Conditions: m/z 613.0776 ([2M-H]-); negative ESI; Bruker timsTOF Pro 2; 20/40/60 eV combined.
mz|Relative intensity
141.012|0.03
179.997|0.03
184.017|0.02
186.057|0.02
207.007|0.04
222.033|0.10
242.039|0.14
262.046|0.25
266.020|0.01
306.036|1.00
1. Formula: C12H12ClF2NO4
2. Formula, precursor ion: C24H23Cl2F4N2O8-
3. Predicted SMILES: COc1cc(C(=O)NC(CC(F)F)C(=O)O)ccc1Cl
